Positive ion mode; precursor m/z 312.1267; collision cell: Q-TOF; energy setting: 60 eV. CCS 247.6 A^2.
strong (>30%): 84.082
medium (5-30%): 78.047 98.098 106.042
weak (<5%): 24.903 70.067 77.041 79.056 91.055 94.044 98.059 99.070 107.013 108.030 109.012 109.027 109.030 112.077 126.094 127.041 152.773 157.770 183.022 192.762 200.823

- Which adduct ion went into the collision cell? [M+H]+
- Monoisotopic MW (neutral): 311.1191
- Assigned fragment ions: 109.012 C6H5S+; 106.042 C7H6O+; 99.070 C5H9NO+; 98.098 C6H12N+; 98.059 C5H8NO+; 84.082 C5H10N+; 78.047 C6H6+; 70.067 C4H8N+
- Class-specific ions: 84.082 = tetrahydropyridinium (piperidine type)
- Identify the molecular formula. C15H21NO4S
- Molecular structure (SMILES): CC1CCCCN1C(=O)COc1ccc(S(C)(=O)=O)cc1
